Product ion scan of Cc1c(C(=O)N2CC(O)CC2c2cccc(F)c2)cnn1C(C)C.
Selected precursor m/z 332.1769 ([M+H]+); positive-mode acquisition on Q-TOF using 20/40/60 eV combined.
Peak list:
109.0402 80
123.0609 4
127.0547 2
147.0611 7
151.0871 31
164.0875 5
290.1312 22
332.1775 100
Ion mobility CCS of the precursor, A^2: 177.3
